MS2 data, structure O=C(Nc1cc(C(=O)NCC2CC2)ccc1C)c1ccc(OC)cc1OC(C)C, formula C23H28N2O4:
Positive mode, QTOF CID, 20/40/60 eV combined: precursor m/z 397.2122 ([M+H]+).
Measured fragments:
<mass_to_charge>79.054 95.049 106.066 108.081 134.061 151.040 193.087 205.134 284.092 326.139 355.166 397.213</mass_to_charge>
<rel>38 42 316 149 1000 447 110 541 247 73 543 161</rel>
